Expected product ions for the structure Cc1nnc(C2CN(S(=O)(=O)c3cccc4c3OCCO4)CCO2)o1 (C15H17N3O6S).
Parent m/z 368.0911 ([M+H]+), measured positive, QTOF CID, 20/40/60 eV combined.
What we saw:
m/z 79.0184 [2] / 107.0131 [54] / 111.0558 [3] / 135.0447 [32] / 152.0826 [5] / 163.0508 [2] / 168.0775 [3] / 183.0117 [7] / 199.0067 [23] / 232.0390 [2] / 284.0593 [2] / 368.0918 [100].
Ion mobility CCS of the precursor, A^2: 175.9
